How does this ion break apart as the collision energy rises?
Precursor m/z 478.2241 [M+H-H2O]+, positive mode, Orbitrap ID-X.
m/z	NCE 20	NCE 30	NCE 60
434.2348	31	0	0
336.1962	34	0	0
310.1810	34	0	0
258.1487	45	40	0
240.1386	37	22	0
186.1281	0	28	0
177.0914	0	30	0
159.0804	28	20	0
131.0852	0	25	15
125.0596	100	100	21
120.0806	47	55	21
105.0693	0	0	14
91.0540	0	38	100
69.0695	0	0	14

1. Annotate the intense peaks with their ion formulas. 434.2348 C27H32NO4+; 186.1281 C13H16N+; 120.0806 C8H10N+; 105.0693 C8H9+; 91.0540 C7H7+; 69.0695 C5H9+
2. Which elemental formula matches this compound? C28H33NO7
3. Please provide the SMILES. CC1CC=CC2C3OC3(C)C(C)C3C(Cc4ccccc4)NC(=O)C23OC(=O)OC=CC(C)(O)C1=O
4. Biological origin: Mariannaea elegans, Aspergillus flavipes, Aspergillus clavatus, among others
